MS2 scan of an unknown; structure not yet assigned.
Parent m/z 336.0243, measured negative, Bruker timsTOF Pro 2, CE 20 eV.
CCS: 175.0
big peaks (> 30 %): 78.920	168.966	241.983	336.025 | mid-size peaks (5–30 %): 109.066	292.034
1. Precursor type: [M-H]-
2. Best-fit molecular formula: C15H16BrNO3
3. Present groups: carboxylic acid; amide; benzene ring; aryl bromide
4. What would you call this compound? 2-{N-[(3-bromophenyl)methyl]-1-(cyclopent-3-en-1-yl)formamido}acetic acid
5. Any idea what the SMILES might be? O=C(O)CN(Cc1cccc(Br)c1)C(=O)C1CC=CC1
